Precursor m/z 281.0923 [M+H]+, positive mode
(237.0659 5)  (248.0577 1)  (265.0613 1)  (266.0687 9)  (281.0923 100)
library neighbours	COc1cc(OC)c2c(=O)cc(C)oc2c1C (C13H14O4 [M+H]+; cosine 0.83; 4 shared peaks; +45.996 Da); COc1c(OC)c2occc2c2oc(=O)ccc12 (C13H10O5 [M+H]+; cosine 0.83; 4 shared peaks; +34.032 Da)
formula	C16H12N2O3
neutral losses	CH3 (a methyl radical) to 266.0687
smiles	COc1c(OC)c2nccc3c4ccccc4n(c1=O)c23
name	4,5-DIMETHOXYCANTHIN-6-ONE
main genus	Picrasma
instrument	Orbitrap ID-X
collision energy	NCE 20%
